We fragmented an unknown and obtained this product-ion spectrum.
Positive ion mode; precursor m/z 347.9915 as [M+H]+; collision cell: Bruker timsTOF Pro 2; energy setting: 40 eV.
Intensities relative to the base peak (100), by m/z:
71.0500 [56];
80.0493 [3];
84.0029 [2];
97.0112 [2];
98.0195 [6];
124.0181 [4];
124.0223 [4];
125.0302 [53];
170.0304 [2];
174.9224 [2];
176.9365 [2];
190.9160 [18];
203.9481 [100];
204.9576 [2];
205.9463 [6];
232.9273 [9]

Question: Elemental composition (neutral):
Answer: C12H14BrNO4S
Question: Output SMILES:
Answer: O=C(O)C(Cc1sccc1Br)NC(=O)C1CCCO1
Question: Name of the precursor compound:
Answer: (2S)-3-(3-bromothiophen-2-yl)-2-{[(2S)-oxolan-2-yl]formamido}propanoic acid
